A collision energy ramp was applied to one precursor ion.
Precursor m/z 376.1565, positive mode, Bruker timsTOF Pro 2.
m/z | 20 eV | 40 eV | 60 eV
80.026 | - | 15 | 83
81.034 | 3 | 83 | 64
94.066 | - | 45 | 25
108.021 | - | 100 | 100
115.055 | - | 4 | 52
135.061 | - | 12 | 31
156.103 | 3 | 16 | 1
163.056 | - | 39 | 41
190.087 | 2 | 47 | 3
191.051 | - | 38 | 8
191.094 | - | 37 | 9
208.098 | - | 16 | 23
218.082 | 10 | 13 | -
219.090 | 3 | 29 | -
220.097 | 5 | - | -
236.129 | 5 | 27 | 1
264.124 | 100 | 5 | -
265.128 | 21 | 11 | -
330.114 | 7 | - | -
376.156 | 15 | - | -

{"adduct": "[M+H]+", "formula": "C20H22FNO5", "smiles": "CCOC(=O)C1CCCN(C(=O)c2ccc(COc3ccc(F)cc3)o2)C1"}
